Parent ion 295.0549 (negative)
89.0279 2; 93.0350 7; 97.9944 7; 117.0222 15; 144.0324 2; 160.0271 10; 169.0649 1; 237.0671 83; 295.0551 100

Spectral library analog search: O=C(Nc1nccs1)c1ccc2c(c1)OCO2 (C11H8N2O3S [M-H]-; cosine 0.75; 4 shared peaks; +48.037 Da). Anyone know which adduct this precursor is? [M-H]-. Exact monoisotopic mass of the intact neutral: 296.0619. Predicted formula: C16H12N2O2S. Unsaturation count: 12. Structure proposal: n1ccsc1NC(=O)c1ccc(Oc2ccccc2)cc1. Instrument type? Bruker timsTOF Pro 2. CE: 20/40/60 eV combined. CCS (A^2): 173.8.
